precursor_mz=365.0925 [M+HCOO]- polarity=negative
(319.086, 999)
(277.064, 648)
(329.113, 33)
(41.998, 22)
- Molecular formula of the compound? C14H16N4O3S
- Precursor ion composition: C15H17N4O5S-
- Fingerprint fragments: 41.998 = cyanate
- What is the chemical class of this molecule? Substituted pyrroles
- Propose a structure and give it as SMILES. NC(N)=NC(=O)c1cc(S(C)(=O)=O)c(-n2cccc2)cc1C
- Name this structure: Eniporide
- MS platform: Orbitrap ID-X
- Collision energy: NCE 20%
